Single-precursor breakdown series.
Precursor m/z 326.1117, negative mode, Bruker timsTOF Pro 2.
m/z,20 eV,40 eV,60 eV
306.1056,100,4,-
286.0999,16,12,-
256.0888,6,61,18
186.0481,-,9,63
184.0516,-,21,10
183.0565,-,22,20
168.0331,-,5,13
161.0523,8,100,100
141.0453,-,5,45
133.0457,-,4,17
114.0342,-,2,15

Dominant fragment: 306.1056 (C18H13FN3O-) at low energy, 161.0523 (C9H6FN2-) at high energy.
{"adduct": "[M-H]-", "fragments": "306.1056 C18H13FN3O-, 286.0999 C18H12N3O-, 184.0516 C10H6N3O-, 183.0565 C11H7N2O-, 168.0331 C10H4N2O-, 161.0523 C9H6FN2-, 141.0453 C9H5N2-, 114.0342 C8H4N-", "formula": "C18H15F2N3O", "name": "N-(2-fluoro-1-phenylethyl)-3-(2-fluorophenyl)-1H-pyrazole-4-carboxamide", "smiles": "O=C(NC(CF)c1ccccc1)c1c[nH]nc1-c1ccccc1F"}
